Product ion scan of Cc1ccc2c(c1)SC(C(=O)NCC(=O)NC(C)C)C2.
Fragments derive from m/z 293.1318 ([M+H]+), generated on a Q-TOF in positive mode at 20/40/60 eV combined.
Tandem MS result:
<pre>
105.0707|0.34 (C8H9+)
116.0625|0.06 (C9H8+)
117.1030|0.12 (C5H13N2O+)
134.0193|0.35 (C8H6S+)
149.0429|1.00 (C9H9S+)
151.0389|0.07
206.0643|0.30 (C11H12NOS+)
234.0584|0.10 (C12H12NO2S+)
</pre>
CCS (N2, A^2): 172.1
